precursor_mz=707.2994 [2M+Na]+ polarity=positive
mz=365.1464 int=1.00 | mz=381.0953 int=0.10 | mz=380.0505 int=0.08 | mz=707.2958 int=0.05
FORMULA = C17H21F3N2O2
RDBE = 7
INSTRUMENT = Bruker timsTOF Pro 2
COLLISION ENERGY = 20 eV
CCS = 243.3
